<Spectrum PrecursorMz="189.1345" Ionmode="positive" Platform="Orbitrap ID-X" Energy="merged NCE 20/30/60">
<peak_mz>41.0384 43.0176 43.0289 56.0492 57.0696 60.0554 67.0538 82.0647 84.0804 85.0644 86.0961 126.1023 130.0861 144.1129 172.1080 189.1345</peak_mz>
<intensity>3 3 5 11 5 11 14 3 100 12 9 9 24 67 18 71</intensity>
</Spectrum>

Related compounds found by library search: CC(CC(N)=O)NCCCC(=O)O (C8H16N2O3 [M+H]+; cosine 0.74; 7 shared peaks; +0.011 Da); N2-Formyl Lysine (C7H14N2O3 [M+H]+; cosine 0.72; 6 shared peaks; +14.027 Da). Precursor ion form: [M+H]+. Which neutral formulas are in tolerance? C7H16N4O2 (-0.5 ppm). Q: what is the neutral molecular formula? C7H16N4O2. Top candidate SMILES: NC(N)=NCCCCC(N)C(=O)O. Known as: L-Homoarginine. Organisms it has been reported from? Lathyrus tingitanus, Lathyrus sativus and 1 more.
